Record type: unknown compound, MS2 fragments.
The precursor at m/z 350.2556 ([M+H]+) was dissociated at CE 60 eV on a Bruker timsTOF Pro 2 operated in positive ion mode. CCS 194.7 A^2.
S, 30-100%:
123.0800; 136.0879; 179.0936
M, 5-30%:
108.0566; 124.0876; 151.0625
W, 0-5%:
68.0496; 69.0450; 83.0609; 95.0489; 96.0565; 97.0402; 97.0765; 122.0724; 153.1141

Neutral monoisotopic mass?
349.2478
Can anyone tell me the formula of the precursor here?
C18H32N5O2+
Which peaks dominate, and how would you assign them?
179.0936 C8H11N4O+; 153.1141 C7H13N4+; 151.0625 C6H7N4O+; 136.0879 C7H10N3+; 124.0876 C6H10N3+; 123.0800 C8H11O+; 108.0566 C5H6N3+; 97.0765 C5H9N2+
Can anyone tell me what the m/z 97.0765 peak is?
C5H9N2+
Precursor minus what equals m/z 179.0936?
C10H21NO
Best-fit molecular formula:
C18H31N5O2
Double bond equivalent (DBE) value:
6
Substructure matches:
urea
In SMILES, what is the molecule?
CCOC1CC(NC(=O)NCCc2nnc3n2CCC3)C1(CC)CC
